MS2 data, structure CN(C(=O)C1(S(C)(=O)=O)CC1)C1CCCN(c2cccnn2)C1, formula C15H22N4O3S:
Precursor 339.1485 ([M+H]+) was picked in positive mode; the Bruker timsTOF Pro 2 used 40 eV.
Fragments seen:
strong (>30%): 162.103 [C9H12N3+]
medium (5-30%): 108.056 [C5H6N3+] 134.072 [C7H8N3+] 120.056 [C6H6N3+]
weak (<5%): 147.012 [C5H7O3S+]
CCS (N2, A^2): 172.5
